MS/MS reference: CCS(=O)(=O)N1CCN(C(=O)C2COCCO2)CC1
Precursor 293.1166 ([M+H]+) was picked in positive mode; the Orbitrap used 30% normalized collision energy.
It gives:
59.049;2.2 "C3H7O+"
85.076;3.0 "C4H9N2+"
86.084;10.3 "C4H10N2+"
87.044;70.6 "C4H7O2+"
87.092;7.5 "C4H11N2+"
179.085;100.0 "C6H15N2O2S+"
265.122;2.6 "C10H21N2O4S+"
293.117;6.2 "C11H21N2O5S+"
